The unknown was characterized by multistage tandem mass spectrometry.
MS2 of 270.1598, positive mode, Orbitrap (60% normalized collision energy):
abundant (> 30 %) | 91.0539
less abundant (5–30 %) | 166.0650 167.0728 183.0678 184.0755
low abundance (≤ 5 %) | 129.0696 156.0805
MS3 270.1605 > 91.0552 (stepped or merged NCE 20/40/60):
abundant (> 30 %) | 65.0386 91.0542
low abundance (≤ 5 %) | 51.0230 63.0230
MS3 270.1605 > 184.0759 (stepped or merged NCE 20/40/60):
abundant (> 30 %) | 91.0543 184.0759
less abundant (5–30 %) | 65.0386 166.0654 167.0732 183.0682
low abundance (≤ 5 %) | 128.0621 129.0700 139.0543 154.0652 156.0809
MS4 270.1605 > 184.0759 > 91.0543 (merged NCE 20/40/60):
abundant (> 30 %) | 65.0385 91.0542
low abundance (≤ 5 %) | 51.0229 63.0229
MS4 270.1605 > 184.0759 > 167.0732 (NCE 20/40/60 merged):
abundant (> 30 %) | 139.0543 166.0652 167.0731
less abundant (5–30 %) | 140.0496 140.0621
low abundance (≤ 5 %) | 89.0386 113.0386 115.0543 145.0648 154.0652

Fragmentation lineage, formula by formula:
C16H20N3O+ -(C4H10N2)-> C12H10NO+ -(C5H3NO)-> C7H7+
C16H20N3O+ -(C4H10N2)-> C12H10NO+ -(HO)-> C12H9N+
Which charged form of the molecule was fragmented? [M+H]+
MolecularFormula: C16H19N3O
Propose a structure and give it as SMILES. O=C(c1cccn1Cc1ccccc1)N1CCNCC1
